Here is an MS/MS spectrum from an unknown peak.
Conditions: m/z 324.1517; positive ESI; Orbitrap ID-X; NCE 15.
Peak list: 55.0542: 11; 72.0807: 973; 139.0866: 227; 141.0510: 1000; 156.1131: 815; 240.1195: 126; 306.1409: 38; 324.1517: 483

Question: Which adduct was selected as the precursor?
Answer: [M+H]+
Question: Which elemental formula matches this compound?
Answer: C16H19F2N3O2
Question: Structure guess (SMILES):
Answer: Cc1noc(C(NC(=O)C(C)c2c(F)cccc2F)C(C)C)n1
